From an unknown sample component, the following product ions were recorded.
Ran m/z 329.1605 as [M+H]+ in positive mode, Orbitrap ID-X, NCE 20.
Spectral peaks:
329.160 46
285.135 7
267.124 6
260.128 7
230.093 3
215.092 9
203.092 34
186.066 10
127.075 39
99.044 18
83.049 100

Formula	C17H20N4O3
Groups	amide; benzene ring; piperidine
Smiles	O=C(c1cccc(Cn2cncn2)c1)N1CCC2(CC1)OCCO2
Name	8-{3-[(1H-1,2,4-TRIAZOL-1-YL)METHYL]BENZOYL}-1,4-DIOXA-8-AZASPIRO[4.5]DECANE
